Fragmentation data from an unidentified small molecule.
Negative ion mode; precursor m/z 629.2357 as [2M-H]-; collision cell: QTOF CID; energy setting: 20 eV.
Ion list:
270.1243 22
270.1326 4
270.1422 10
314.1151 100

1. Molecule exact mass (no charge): 315.1219
2. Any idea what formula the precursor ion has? C32H33N6O8-
3. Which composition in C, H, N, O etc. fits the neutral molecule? C16H17N3O4
4. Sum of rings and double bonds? 10
5. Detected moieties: carboxylic acid; amide; pyridine; piperidine; pyrimidine
6. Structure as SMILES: Cc1ccn2c(=O)c(C(=O)N3CCCCC3C(=O)O)cnc2c1
